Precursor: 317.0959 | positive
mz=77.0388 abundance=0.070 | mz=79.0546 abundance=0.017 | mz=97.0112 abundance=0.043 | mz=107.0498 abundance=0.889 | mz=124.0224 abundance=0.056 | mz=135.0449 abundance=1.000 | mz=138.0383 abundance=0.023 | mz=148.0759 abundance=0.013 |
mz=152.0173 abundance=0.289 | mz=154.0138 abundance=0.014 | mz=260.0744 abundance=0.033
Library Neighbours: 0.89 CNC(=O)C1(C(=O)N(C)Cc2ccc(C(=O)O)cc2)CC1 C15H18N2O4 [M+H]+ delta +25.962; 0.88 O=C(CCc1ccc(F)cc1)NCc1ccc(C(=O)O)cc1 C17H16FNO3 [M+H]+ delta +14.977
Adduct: [M+H]+
Neutral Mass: 316.0882
Formula: C16H16N2O3S
Diagnostic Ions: 77.0388 = phenyl
Smiles: CN(Cc1ccc(C(=O)O)cc1)C(=O)c1csc(C2CC2)n1
Instrument: Bruker timsTOF Pro 2
Collision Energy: 40 eV
Ccs: 177.4
